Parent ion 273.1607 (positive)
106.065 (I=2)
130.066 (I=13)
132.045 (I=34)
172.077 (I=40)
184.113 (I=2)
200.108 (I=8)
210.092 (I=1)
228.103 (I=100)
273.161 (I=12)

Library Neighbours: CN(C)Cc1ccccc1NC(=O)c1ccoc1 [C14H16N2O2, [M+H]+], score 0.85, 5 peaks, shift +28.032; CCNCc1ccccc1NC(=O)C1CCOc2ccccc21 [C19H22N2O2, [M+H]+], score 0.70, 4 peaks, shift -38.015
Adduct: [M+H]+
Formula: C16H20N2O2
Precursor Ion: C16H21N2O2+
Smiles: c1ccc(NC(=O)c2ccc(CC)o2)c(CNCC)c1
Instrument: Bruker timsTOF Pro 2
Collision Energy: 20 eV
